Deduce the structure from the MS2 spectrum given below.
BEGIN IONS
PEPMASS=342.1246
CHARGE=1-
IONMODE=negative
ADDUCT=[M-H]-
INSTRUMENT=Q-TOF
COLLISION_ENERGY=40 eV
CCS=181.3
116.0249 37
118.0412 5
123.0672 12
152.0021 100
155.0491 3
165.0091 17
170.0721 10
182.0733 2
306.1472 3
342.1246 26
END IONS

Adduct [M-H]- -> M = 342.1246 + 1.0073 = 343.1319 Da
Q: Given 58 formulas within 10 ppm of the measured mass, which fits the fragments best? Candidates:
C13H21N5O4S +1.3 ppm, 97%
C13H19ClFN7O -1.4 ppm, 91%
C16H18ClN7 +1.9 ppm, 100%
C15H23Cl2N5 -3.4 ppm, 93%
C18H18FN3O3 -3.9 ppm, 92%
Rather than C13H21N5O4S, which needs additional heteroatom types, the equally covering C16H18ClN7 is selected (+1.9 ppm, RDBE 11).
Going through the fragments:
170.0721 C10H8N3-, loss of C6H9ClN4
165.0091 C7H4ClN3-, loss of C9H13N4
155.0491 C9H5N3-, loss of C7H12ClN4
152.0021 C6H3ClN3-, loss of C10H14N4
123.0672 C5H7N4-, loss of C11H10ClN3
118.0412 C6H4N3-, loss of C10H13ClN4
116.0249 C6H2N3-, loss of C10H15ClN4
Fragment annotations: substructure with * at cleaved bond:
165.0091 *CNc1ncc(C#N)cc1Cl
152.0021 *Nc1ncc(C#N)cc1Cl
123.0672 *N(*)c1cc(NC)ncn1
118.0412 *Nc1ncc(C#N)cc1*
Assigned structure CNc1cc(N2CCCC2CNc2ncc(C#N)cc2Cl)ncn1; molecular formula C16H18ClN7.
Spatial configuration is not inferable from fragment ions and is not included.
